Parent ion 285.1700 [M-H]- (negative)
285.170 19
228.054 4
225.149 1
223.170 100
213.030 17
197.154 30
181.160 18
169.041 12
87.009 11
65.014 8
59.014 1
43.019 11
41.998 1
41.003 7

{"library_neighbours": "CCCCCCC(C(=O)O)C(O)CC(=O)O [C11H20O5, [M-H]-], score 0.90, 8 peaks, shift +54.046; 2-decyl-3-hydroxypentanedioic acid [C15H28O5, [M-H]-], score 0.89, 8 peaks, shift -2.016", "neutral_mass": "286.1780", "formula": "C15H26O5", "fragments": "223.170 C14H23O2-, 197.154 C12H21O2-, 181.160 C12H21O-", "class": "Lipids and lipid-like molecules > Fatty Acyls > Fatty acids and conjugates", "smiles": "C(CCCCCCC=C)CC(C(=O)O)C(O)CC(=O)O", "instrument": "Orbitrap ID-X, MSn scans merged into one pseudo-MS2", "collision_energy": "NCE 20/30/40/60 merged"}
